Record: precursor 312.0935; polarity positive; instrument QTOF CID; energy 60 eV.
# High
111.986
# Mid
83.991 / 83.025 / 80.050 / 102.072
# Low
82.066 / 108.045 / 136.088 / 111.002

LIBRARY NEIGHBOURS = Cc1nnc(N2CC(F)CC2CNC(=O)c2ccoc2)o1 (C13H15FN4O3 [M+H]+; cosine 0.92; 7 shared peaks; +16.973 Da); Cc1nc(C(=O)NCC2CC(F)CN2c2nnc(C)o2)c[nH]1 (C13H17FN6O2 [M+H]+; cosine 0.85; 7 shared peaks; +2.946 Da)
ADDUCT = [M+H]+
FORMULA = C12H14FN5O2S
FRAGMENTS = 111.986 C4H2NOS+, 108.045 C6H6NO+, 102.072 C5H9FN+, 82.066 C5H8N+
SMILES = Cc1nnc(N2CC(F)CC2CNC(=O)c2cscn2)o1
